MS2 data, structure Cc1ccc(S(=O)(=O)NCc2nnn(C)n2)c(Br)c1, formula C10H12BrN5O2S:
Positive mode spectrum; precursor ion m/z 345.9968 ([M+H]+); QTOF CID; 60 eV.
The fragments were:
78.0464 : 34 / 89.0392 : 672 / 90.0468 : 1000 / 168.9652 : 367
